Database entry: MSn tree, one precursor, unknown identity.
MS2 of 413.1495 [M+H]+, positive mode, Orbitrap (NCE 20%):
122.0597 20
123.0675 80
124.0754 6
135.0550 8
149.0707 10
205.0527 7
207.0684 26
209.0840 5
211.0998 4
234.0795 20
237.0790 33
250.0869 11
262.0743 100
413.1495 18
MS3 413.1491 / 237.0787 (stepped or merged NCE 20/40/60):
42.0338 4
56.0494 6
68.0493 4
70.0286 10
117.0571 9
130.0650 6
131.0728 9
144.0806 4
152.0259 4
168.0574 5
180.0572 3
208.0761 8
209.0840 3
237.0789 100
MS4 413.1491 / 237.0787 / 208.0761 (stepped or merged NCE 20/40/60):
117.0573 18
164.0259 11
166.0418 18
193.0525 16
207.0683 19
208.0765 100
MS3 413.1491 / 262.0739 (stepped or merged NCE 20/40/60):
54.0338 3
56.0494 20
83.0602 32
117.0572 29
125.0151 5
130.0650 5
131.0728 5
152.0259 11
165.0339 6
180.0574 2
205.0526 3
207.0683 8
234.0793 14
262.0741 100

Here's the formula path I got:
C20H22ClN6O2+, minus C8H8N4O gives C12H14ClN2O+, minus CHO gives C11H13ClN2+
{"formula": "C20H21ClN6O2", "smiles": "COc1ccc(-n2nnc(C(=O)N3CCN(c4cc(Cl)ccc4C)CC3)n2)cc1"}
